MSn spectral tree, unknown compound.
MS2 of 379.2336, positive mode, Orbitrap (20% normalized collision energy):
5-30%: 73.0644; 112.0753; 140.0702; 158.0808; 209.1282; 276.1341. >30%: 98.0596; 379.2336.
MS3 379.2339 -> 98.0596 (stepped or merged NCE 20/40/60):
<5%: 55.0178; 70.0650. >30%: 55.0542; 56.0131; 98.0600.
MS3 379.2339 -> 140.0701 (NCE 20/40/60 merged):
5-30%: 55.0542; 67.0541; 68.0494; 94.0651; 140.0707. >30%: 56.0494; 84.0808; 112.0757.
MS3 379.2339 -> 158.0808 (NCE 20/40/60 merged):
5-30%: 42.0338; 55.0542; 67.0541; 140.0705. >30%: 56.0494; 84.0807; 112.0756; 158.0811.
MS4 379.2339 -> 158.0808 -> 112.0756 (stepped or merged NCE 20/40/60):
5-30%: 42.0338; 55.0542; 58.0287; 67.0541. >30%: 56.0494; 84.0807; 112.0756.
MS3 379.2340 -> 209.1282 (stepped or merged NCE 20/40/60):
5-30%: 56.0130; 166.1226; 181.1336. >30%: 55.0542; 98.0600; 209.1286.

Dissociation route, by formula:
C19H31N4O4+ -(C14H23N3O3)-> C5H8NO+
C19H31N4O4+ -(C8H14N2O2)-> C11H17N2O2+
Adduct: [M+H]+. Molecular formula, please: C19H30N4O4. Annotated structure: COCC1(c2noc(C3CCN(C(=O)N4CCCC4)CC3)n2)CCOCC1.
